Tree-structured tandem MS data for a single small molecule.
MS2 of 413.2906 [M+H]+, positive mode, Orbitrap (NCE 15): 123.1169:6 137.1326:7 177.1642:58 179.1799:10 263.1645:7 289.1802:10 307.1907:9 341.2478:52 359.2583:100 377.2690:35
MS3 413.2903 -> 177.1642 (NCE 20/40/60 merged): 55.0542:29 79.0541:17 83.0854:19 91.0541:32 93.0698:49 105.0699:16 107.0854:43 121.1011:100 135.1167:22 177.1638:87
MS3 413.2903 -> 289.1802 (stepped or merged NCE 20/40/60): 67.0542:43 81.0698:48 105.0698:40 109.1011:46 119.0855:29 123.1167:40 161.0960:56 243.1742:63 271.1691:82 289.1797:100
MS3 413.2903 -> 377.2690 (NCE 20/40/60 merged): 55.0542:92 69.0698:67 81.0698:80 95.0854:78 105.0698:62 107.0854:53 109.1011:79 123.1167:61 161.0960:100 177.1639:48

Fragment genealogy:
C23H41O6+ -(C10H20O6)-> C13H21+
C23H41O6+ -(C5H16O3)-> C18H25O3+
C23H41O6+ -(H4O2)-> C23H37O4+
1. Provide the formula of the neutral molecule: C23H40O6
2. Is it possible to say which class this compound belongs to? Prenol lipids / Diterpenoids
3. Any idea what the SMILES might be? CC(=CC(C)CC(CO)CC(C)CC(C)C(C)O)C=C(CC(C)C(=O)O)C(=O)O
